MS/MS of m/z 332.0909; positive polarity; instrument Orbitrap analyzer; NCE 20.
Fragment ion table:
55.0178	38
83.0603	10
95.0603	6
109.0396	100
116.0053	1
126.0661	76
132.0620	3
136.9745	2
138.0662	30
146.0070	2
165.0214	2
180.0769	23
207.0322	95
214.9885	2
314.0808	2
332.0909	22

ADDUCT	[M+H]+
PRECURSOR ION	C15H15ClN5O2+
FORMULA	C15H14ClN5O2
RDBE	11
GROUPS	amide, benzene ring, pyrazole, aryl chloride
SMILES	Cn1nccc1C(=O)NCCc1nc(-c2cccc(Cl)c2)no1
